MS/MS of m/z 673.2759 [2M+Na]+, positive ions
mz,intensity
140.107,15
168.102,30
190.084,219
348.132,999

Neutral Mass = 325.1426
Formula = C18H19N3O3
Fragments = 348.132 C18H19N3NaO3+
Rdbe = 11
Groups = lactam; benzene ring; furan
Smiles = O=C1CCCCCCN1Cc1nc(-c2cc3ccccc3o2)no1
Instrument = Bruker timsTOF Pro 2
Collision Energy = 40 eV
Ccs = 244.2
